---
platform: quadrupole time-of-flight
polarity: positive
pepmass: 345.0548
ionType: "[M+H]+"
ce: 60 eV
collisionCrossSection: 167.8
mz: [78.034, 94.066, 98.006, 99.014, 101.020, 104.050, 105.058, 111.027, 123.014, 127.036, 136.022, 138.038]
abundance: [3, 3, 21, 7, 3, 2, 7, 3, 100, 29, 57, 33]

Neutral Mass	344.0465
Fragments	136.022 C7H6NS+, 99.014 C4H5NS+
Formula	C14H14F2N2O2S2
Rdbe	8
Smiles	O=S(=O)(Cc1c(F)cccc1F)NC(c1nccs1)C1CC1
